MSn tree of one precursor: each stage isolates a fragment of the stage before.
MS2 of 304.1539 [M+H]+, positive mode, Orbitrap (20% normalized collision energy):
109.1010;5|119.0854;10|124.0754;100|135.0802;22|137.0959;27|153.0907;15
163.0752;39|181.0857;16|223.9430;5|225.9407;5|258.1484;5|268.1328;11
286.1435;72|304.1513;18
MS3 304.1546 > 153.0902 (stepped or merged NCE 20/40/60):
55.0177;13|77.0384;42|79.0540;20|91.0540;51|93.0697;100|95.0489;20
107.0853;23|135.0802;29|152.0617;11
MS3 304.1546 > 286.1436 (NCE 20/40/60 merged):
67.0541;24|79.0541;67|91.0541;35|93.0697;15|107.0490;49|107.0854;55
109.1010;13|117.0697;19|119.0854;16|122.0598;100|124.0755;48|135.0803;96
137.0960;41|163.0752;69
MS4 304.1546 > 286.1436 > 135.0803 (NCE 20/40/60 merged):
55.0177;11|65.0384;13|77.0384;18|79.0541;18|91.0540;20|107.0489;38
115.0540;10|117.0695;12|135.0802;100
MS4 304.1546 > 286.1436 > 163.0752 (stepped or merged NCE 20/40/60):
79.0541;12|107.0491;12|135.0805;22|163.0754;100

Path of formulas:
C17H22NO4+ -(C8H9NO2)-> C9H13O2+
C17H22NO4+ -(H2O)-> C17H20NO3+ -(C8H9NO2)-> C9H11O+
C17H22NO4+ -(H2O)-> C17H20NO3+ -(C7H9NO)-> C10H11O2+
{"formula": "C17H21NO4", "smiles": "COc1ccc(NC(=O)C2CC(=O)OC23CCCCC3)cc1", "name": "N-(4-methoxyphenyl)-2-oxo-1-oxaspiro[4.5]decane-4-carboxamide"}
